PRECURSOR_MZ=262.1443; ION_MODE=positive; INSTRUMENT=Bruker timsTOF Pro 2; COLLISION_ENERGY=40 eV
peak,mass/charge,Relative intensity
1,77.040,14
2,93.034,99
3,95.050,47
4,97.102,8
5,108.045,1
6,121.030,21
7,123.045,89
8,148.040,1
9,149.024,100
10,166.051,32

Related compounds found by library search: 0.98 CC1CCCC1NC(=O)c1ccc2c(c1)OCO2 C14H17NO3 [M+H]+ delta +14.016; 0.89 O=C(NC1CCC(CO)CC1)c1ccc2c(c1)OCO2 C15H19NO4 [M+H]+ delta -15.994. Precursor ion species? [M+H]+. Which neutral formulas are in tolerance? C8H19N7OS (-0.6 ppm), C15H19NO3 (+2.0 ppm), C12H20FNO4 (-2.3 ppm), C13H21F2NS (+2.9 ppm), C10H19F4NO2 (+7.0 ppm); 9 CHNOPSFCl formulas within 10 ppm. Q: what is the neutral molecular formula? C15H19NO3. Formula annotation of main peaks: 149.024 C8H5O3+; 123.045 C7H7O2+; 93.034 C6H5O+. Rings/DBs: 7. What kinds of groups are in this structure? amide, benzene ring. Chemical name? N-(2,2-dimethylcyclopentyl)-1,3-dioxaindane-5-carboxamide. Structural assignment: CC1(C)CCCC1NC(=O)c1ccc2c(c1)OCO2.
